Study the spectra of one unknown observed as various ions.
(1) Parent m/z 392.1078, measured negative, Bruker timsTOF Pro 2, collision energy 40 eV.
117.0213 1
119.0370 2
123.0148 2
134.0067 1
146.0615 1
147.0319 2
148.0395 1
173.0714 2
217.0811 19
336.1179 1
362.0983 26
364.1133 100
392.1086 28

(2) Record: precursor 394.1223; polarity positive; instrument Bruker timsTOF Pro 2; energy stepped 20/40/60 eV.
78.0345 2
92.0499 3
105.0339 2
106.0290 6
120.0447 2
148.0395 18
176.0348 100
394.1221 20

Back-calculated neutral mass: 393.1151 from 392.1078 as [M-H]-; 393.1150 from 394.1223 as [M+H]+.
{"formula": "C21H19N3O3S", "fragments": "from the [M-H]- precursor, 364.1133 C20H18N3O2S-; 362.0983 C20H16N3O2S-; 217.0811 C12H13N2S-", "smiles": "O=C1COc2ccc(C(=O)N3CCC(c4nc5ccccc5s4)CC3)cc2N1", "name": "6-[4-(1,3-benzothiazol-2-yl)piperidine-1-carbonyl]-3,4-dihydro-2H-1,4-benzoxazin-3-one"}
